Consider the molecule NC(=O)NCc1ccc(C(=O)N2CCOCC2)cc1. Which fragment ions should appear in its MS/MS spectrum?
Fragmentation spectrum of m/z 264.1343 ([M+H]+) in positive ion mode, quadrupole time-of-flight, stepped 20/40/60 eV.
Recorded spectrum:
s [over 30%]: 160.040 [C9H6NO2+], 177.067 [C9H9N2O2+], 204.102 [C12H14NO2+], 247.108 [C13H15N2O3+], 264.135 [C13H18N3O3+] | m [5 to 30%]: 77.040 [C6H5+], 89.039 [C7H5+], 90.047 [C7H6+], 91.055 [C7H7+], 104.050 [C7H6N+], 132.045 [C8H6NO+], 176.108 [C11H14NO+] | w [up to 5%]: 79.055 [C6H7+], 105.034 [C7H5O+], 105.071, 106.066 [C7H8N+], 118.042
CCS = 163.8
